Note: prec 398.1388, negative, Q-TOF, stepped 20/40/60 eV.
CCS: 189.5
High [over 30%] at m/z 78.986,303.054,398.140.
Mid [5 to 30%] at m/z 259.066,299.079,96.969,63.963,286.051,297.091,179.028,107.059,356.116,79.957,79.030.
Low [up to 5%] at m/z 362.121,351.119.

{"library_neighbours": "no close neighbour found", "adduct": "[M+HCOO]-", "candidate_formulas": "C16H23N3O4S (-0.9 ppm), C16H21ClFN5O (-3.6 ppm), C18H21F2NO4 (-9.3 ppm); 65 CHNOPSFCl formulas within 10 ppm", "formula": "C16H23N3O4S", "rdbe": "7", "smiles": "Cc1ccccc1N(CC(=O)N1CCC(C(N)=O)CC1)S(C)(=O)=O", "name": "1-{2-[N-(2-methylphenyl)methanesulfonamido]acetyl}piperidine-4-carboxamide"}
